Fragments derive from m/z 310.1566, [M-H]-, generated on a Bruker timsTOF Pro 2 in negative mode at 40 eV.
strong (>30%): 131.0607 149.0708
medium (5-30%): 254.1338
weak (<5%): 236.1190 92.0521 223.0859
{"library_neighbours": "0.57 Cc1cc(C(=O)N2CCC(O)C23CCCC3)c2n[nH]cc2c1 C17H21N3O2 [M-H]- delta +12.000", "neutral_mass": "311.1634", "formula": "C18H21N3O2", "precursor_ion": "C18H20N3O2-", "smiles": "O=C(CC)N(C)c1ccccc1C(=O)NCc1ccncc1C"}
